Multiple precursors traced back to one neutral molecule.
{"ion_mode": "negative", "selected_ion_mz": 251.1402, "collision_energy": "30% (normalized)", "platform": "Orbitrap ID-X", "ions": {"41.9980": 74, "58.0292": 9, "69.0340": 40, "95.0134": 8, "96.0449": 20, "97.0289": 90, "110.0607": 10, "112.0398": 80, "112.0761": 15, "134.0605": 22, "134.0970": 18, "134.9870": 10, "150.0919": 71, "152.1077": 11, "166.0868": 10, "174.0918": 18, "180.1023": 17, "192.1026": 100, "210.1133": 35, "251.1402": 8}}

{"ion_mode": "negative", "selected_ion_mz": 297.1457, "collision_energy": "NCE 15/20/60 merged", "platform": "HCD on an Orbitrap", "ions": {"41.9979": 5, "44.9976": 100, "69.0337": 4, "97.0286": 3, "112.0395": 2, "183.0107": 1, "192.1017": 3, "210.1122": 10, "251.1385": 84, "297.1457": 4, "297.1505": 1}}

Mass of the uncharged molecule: 252.1475 from 251.1402 as [M-H]-; 252.1475 from 297.1457 as [M+HCOO]-.
Formula: C13H20N2O3
Fragments: from the [M-H]- precursor, 192.1026 C11H14NO2-, 112.0398 C5H6NO2-, 97.0289 C5H5O2-, 69.0340 C4H5O-, 41.9980 CNO-
Smiles: Cc1noc(C)c1CC(=O)NC1(CO)CCCC1
